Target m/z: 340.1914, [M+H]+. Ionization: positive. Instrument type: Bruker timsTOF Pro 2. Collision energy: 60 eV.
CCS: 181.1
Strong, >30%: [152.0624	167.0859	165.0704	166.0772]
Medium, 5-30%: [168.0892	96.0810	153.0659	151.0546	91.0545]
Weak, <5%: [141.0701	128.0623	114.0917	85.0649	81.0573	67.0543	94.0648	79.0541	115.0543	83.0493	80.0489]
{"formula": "C21H25NO3", "smiles": "COC1(CO)CCN(C(=O)C(c2ccccc2)c2ccccc2)CC1"}
